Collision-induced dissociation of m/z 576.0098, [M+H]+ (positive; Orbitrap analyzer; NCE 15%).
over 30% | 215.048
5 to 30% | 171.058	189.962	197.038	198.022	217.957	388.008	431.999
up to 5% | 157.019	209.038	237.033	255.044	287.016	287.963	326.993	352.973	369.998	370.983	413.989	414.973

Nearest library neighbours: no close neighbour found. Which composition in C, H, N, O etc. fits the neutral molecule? C17H17N7O8S4. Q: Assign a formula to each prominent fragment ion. 431.999 C14H14N3O7S3+, 215.048 C8H11N2O3S+, 197.038 C8H9N2O2S+. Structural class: Lactams / Beta lactams. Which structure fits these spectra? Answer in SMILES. COC1(NC(=O)C2SC(=C(C(N)=O)C(=O)O)S2)C(=O)N2C(C(=O)O)=C(CSc3nnnn3C)CSC21. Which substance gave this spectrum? cefotetan.
